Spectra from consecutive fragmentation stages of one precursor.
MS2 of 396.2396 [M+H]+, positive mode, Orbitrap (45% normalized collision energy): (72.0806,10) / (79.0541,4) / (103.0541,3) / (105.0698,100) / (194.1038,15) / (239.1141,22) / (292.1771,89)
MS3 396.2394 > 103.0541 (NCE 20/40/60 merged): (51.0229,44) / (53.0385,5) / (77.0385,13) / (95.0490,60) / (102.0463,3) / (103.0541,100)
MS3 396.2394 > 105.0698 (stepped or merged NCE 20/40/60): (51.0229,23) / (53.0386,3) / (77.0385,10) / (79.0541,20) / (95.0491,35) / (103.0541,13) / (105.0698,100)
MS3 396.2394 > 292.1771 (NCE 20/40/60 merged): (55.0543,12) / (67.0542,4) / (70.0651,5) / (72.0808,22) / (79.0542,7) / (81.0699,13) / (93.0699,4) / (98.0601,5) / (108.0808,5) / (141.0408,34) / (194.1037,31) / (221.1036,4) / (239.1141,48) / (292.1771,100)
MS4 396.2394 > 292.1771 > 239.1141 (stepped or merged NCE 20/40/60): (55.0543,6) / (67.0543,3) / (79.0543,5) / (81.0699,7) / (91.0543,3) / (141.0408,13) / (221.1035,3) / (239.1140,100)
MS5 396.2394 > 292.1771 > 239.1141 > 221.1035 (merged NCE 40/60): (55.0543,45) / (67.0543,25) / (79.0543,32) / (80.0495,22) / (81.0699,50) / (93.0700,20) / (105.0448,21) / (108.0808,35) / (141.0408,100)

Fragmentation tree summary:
C22H30N5O2+ -(C14H23N5O2)-> C8H7+
C22H30N5O2+ -(C14H21N5O2)-> C8H9+
C22H30N5O2+ -(C8H8)-> C14H22N5O2+
Question: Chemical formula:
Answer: C22H29N5O2
Question: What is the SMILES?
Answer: O=C(c1nnc(N2CCC3(CCOC3)C2)n1CCc1ccccc1)N1CCCC1
